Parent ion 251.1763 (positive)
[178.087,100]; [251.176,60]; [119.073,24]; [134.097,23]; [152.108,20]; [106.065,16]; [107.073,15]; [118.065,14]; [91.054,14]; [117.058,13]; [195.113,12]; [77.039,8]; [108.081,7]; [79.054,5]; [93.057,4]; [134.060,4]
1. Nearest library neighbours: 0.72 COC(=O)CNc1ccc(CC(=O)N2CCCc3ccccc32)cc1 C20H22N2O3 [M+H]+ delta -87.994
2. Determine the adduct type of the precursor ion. [M+H]+
3. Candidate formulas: C7H22N8S (+0.8 ppm), C14H22N2O2 (+3.6 ppm), C7H19FN8O (+9.7 ppm), C11H26N2O2S (-9.9 ppm); 8 CHNOPSFCl formulas within 10 ppm
4. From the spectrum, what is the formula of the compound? C14H22N2O2
5. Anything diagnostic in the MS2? 77.039 = phenyl
6. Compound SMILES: O=C(NC(C)CC)c1ccc(NCCO)c(C)c1
7. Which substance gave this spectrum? N-(butan-2-yl)-4-[(2-hydroxyethyl)amino]-3-methylbenzamide
8. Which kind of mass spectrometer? Bruker timsTOF Pro 2
9. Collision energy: 20/40/60 eV combined
10. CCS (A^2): 165.3
